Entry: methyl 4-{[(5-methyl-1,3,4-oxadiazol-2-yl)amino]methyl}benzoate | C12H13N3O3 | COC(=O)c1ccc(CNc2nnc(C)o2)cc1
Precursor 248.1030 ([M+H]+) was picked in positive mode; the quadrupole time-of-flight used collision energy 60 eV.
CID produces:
65.039 5; 77.039 64;
78.046 66; 89.039 45;
90.047 85; 91.054 61;
105.034 5; 106.042 13;
118.042 16; 121.065 100
